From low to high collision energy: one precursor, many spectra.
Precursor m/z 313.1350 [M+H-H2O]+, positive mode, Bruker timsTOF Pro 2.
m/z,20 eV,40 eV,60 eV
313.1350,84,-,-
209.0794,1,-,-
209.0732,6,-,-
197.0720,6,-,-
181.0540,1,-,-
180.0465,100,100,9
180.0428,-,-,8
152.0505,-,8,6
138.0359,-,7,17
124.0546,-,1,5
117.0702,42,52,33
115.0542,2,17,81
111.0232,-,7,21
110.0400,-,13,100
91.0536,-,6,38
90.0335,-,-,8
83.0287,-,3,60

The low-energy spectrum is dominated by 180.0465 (C9H7FNO2+), the high-energy spectrum by 110.0400 (C6H5FN+).
Q: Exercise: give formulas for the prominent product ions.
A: 180.0465 C9H7FNO2+, 138.0359 C7H5FNO+, 117.0702 C9H9+, 115.0542 C9H7+, 110.0400 C6H5FN+, 91.0536 C7H7+
Q: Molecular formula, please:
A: C18H19FN2O3
Q: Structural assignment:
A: C(O)(CNC(=O)c1cc(NC(C)=O)ccc1F)Cc1ccccc1
Q: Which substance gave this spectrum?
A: 5-acetamido-2-fluoro-N-(2-hydroxy-3-phenylpropyl)benzamide
